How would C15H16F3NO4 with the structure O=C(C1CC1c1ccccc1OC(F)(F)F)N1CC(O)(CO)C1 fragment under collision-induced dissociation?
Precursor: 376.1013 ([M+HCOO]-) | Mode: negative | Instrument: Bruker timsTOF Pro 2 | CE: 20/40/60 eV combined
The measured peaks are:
Dominant, > 30 % | 84.9899 330.0996
Intermediate, 5–30 % | 128.0701 175.0368
Minor, ≤ 5 % | 310.0779
CCS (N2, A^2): 184.4
